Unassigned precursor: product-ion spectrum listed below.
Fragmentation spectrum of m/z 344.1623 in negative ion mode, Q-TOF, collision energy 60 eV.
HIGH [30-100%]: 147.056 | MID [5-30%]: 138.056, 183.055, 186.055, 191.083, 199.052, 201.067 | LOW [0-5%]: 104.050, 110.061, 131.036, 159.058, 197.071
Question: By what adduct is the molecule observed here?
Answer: [M-H]-
Question: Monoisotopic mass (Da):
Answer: 345.1689
Question: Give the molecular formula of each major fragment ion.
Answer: 199.052 C11H7N2O2-; 186.055 C11H8NO2-; 183.055 C11H7N2O-; 147.056 C8H7N2O-; 138.056 C7H8NO2-
Question: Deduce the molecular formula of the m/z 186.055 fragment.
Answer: C11H8NO2-
Question: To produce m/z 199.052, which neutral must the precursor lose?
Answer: C7H15NO2
Question: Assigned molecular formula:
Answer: C18H23N3O4
Question: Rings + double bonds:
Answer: 9
Question: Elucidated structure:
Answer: CCOC(=O)Nc1cccc(NC(=O)C2CC(=O)N(C3CC3)C2)c1C
